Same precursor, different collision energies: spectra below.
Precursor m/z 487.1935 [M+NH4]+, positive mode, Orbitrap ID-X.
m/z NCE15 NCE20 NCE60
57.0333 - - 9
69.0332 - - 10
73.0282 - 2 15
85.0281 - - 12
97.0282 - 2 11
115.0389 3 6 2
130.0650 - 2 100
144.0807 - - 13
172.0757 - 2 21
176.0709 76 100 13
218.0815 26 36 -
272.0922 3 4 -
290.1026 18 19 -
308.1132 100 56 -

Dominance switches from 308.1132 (C15H18NO6+) to 130.0650 (C9H8N+) across the collision energy range.
fragments	308.1132 C15H18NO6+, 290.1026 C15H16NO5+, 218.0815 C12H12NO3+, 176.0709 C10H10NO2+, 172.0757 C11H10NO+, 144.0807 C10H10N+, 130.0650 C9H8N+, 97.0282 C5H5O2+
formula	C21H27NO11
smiles	c1cccc2c(CC(=O)O)cn(C3OCC(O)C(O)C3OC3OC(CO)C(O)C(O)C3O)c12
